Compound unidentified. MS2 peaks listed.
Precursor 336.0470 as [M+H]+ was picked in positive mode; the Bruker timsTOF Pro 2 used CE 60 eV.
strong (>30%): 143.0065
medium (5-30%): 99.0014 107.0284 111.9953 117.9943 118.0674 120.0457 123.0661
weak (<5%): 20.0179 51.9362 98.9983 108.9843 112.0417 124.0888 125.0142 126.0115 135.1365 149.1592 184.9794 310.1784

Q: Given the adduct [M+H]+, what is the neutral mass? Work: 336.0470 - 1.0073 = 335.0397 Da.
Formula: C13H15ClFNO4S, +0.9 ppm, RDBE 6 (one of 96 candidates at 10 ppm).
Fragment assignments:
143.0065 C7H5ClF+, loss of C6H11NO4S
125.0142 C7H6Cl+, loss of C6H10FNO4S; chlorobenzyl
118.0674 C5H12NS+, loss of C8H4ClFO4
108.9843 C6H2Cl+, loss of C7H14FNO4S
107.0284 C7H4F+, loss of C6H12ClNO4S
Structural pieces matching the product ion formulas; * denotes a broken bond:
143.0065 *Cc1c(F)cccc1Cl
125.0142 *Cc1c(*)cccc1Cl
108.9843 *c1cccc(Cl)c1*
107.0284 *Cc1c(*)cccc1F
The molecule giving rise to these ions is O=C(O)C1CCCCN1S(=O)(=O)Cc1c(F)cccc1Cl (C13H15ClFNO4S).
